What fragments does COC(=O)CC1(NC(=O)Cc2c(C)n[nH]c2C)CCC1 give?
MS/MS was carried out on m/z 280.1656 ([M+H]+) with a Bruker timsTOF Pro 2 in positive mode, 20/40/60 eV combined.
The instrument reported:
over 30%:
109.076 [C6H9N2+]
5 to 30%:
85.065 [C5H9O+] 95.050 [C6H7O+] 127.076 [C7H11O2+] 137.071 [C7H9N2O+] 144.102 [C7H14NO2+] 154.098 [C7H12N3O+] 206.129 [C11H16N3O+] 248.140 [C13H18N3O2+] 280.166 [C14H22N3O3+]
up to 5%:
68.050 [C4H6N+] 70.066 [C4H8N+]
